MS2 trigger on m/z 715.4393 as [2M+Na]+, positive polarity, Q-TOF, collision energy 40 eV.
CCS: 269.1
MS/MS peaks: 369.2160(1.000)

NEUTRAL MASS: 346.2256
FORMULA: C20H30N2O3
PRECURSOR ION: C40H60N4NaO6+
